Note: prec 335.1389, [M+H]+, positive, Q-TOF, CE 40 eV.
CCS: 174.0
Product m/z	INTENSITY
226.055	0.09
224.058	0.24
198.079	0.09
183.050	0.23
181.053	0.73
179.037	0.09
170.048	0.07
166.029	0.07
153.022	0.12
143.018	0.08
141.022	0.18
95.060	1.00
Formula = C15H19ClN6O
Smiles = Cn1nccc1CNC(=O)NC1CCN(c2ncccc2Cl)C1
